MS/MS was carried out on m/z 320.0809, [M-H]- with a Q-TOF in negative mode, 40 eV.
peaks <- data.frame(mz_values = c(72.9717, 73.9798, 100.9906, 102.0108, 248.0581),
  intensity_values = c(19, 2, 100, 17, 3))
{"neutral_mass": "321.0880", "precursor_ion": "C15H15ClN3O3-", "fragments": "248.0581 C12H11ClN3O-; 100.9906 C3H2ClN2-", "formula": "C15H16ClN3O3", "rdbe": "9", "groups": "carboxylic acid, amide, benzene ring, pyrazole, aryl chloride", "smiles": "CCn1ncc(Cl)c1C(=O)NCCc1ccc(C(=O)O)cc1", "name": "4-{2-[(4-chloro-1-ethyl-1H-pyrazol-5-yl)formamido]ethyl}benzoic acid"}
